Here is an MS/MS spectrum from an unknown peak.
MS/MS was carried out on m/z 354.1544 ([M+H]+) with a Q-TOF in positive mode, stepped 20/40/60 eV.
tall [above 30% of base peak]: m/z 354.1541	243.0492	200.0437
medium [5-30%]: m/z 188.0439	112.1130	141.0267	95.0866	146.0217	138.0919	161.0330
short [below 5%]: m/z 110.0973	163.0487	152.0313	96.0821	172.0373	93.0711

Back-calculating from [M+H]+, 354.1544 - 1.0073 yields a neutral mass of 353.1471 Da.
Of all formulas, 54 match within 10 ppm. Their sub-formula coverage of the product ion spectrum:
C12H20N9O2P -1.8 ppm, 100%
C16H18F3N5O +2.2 ppm, 100%
C14H23N7S2 +4.2 ppm, 99%
C18H19N5O3 -4.7 ppm, 100%
While C16H18F3N5O and C18H19N5O3 explain an equal share of the peaks, the assignment goes to C16H18F3N5O (+2.2 ppm, RDBE 9).
Consistent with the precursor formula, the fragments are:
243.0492 C9H6F3N4O+, loss of C7H13N
200.0437 C8H5F3N3+, loss of C8H14N2O
188.0439 C7H5F3N3+, loss of C9H14N2O
138.0919 C8H12NO+, loss of C8H7F3N4
112.1130 C7H14N+, loss of C9H5F3N4O
95.0866 C7H11+, loss of C9H8F3N5O
Structural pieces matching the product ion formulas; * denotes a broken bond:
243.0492 *C(=O)NCc1nnc2ccc(C(F)(F)F)cn12
200.0437 *Cc1nnc2ccc(C(F)(F)F)cn12
188.0439 *c1nnc2ccc(C(F)(F)F)cn12
138.0919 *C(=O)N1CCCC2(CC2)C1
Which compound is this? N-{[6-(trifluoromethyl)-[1,2,4]triazolo[4,3-a]pyridin-3-yl]methyl}-5-azaspiro[2.5]octane-5-carboxamide, C16H18F3N5O, SMILES O=C(NCc1nnc2ccc(C(F)(F)F)cn12)N1CCCC2(CC2)C1.
